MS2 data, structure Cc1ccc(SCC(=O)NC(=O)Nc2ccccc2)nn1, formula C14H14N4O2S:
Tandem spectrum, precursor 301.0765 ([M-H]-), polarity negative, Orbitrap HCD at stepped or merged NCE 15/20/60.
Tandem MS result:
m/z:
41.9981; 72.9748; 105.0452; 108.0561; 125.0171; 182.0390; 301.0768
INTENSITY:
18.4; 13.3; 2.3; 20.1; 2.8; 100.0; 7.4
assignment:
CNO-; C2HOS-; C6H5N2-; -; C5H5N2S-; C7H8N3OS-; -
